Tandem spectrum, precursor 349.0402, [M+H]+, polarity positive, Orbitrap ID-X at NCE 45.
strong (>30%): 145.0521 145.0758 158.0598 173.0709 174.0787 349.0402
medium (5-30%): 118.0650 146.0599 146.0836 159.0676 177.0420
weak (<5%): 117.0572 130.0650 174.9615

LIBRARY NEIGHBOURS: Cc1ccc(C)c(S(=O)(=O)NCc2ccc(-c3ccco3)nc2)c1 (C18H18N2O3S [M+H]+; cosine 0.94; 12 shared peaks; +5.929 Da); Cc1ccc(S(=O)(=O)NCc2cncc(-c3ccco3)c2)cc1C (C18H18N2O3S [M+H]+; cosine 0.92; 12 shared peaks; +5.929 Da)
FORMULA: C16H13ClN2O3S
FRAGMENTS: 174.0787 C10H10N2O+; 173.0709 C10H9N2O+; 158.0598 C10H8NO+; 146.0836 C9H10N2+; 146.0599 C9H8NO+; 145.0758 C9H9N2+; 130.0650 C9H8N+; 118.0650 C8H8N+
SMILES: O=S(=O)(NCc1ccc(-c2ccoc2)nc1)c1ccccc1Cl
